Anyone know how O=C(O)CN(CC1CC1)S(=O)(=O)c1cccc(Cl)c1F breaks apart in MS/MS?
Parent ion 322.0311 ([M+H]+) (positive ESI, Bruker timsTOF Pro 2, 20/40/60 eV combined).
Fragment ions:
mz,intensity
74.015,36
93.014,40
108.984,125
128.991,586
133.102,40
156.997,262
165.110,31
192.953,762
221.978,999
222.970,26
267.986,26
268.986,32
Collision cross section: 165.0
